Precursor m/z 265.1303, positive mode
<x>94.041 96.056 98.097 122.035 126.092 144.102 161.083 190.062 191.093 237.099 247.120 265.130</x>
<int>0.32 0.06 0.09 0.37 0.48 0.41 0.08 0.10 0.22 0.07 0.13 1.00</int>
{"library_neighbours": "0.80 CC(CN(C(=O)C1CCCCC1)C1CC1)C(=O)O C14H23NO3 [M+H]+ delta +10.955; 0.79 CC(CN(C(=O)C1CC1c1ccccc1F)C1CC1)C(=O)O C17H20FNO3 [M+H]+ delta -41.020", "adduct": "[M+H]+", "formula": "C12H16N4O3", "smiles": "CC(CN(C(=O)c1nccnc1N)C1CC1)C(=O)O", "instrument": "Bruker timsTOF Pro 2", "collision_energy": "20 eV", "ccs": "155.2"}
